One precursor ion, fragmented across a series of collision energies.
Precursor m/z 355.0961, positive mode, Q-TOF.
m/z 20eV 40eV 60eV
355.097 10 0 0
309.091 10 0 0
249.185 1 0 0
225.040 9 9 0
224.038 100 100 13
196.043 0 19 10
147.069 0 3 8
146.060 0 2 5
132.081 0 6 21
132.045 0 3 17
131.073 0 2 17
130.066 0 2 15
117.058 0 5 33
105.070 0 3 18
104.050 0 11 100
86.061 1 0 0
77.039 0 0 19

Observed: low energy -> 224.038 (C10H10NO3S+) base peak; high energy -> 104.050 (C7H6N+) base peak.
Give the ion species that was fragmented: [M+H]+. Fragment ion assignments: 309.091 C14H17N2O4S+, 224.038 C10H10NO3S+, 196.043 C9H10NO2S+, 132.081 C9H10N+, 132.045 C8H6NO+, 131.073 C9H9N+, 130.066 C9H8N+, 117.058 C8H7N+. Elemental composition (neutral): C15H18N2O6S. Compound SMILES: O=C(O)C1COCCN1C(=O)c1cccc(N2CCCS2(=O)=O)c1. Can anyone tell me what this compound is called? 4-[3-(1,1-dioxo-1lambda6,2-thiazolidin-2-yl)benzoyl]morpholine-3-carboxylic acid.
